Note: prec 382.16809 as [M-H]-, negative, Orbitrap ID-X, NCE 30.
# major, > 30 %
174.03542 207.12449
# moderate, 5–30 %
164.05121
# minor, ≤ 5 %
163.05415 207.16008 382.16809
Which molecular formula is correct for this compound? C20H22FN5O2. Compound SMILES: CC(=O)Nc1cn[nH]c1C1CCCN(C(=O)Cc2c[nH]c3cc(F)ccc23)C1.
